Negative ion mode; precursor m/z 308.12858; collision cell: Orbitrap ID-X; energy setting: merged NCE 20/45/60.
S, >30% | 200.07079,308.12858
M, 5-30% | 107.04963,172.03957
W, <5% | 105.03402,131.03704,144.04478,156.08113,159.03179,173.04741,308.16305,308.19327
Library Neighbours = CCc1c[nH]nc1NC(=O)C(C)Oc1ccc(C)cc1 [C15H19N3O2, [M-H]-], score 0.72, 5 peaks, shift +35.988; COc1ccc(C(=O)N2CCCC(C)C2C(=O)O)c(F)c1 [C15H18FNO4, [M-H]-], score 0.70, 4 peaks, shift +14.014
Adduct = [M-H]-
Formula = C19H19NO3
Fragments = 200.07079 C12H10NO2-, 172.03957 C10H6NO2-, 107.04963 C7H7O-
Smiles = O=c1c(CCCOCc2ccccc2)c(O)[nH]c2ccccc12
